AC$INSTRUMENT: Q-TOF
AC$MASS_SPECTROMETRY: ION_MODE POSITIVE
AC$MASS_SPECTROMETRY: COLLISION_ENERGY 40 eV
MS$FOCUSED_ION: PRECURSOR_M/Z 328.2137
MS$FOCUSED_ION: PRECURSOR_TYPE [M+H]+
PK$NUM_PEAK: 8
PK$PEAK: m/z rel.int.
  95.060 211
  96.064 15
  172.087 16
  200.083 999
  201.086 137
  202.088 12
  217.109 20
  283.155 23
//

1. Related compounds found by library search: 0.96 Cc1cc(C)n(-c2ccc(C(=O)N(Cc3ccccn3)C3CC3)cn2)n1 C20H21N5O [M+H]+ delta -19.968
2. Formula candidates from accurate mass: C18H25N5O (+1.6 ppm), C10H29N7O3S (+3.6 ppm), C15H29N5OS (-8.7 ppm); 18 CHNOPSFCl formulas within 10 ppm
3. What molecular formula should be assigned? C18H25N5O
4. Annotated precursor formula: C18H26N5O+
5. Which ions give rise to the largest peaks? 200.083 C11H10N3O+; 95.060 C5H7N2+
6. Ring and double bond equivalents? 9
7. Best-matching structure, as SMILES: Cc1cc(C)n(-c2ccc(C(=O)NCC(C3CC3)N(C)C)cn2)n1
